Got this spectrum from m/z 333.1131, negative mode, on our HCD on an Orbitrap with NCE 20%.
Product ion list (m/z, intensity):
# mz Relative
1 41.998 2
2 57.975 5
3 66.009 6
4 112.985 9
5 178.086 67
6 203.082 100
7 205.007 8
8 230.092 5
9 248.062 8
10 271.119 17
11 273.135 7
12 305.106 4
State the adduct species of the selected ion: [M-H]-. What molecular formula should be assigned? C14H18N6O2S. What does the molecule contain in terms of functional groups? amide; aniline nitrogen; benzene ring. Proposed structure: CCCOc1ccc(C(=O)NC(=S)Nc2nnn(CC)n2)cc1.
